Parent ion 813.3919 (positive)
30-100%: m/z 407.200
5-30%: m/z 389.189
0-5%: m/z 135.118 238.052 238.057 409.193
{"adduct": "[2M+H]+", "formula": "C21H30N2O4S", "fragments": "407.200 C21H31N2O4S+, 389.189 C21H29N2O3S+", "smiles": "c1(C)ccc(S(=O)(=O)NC2CC2)cc1C(=O)NCC1CCC2(CCCCC2)O1", "instrument": "Bruker timsTOF Pro 2", "collision_energy": "40 eV", "ccs": "281.0"}
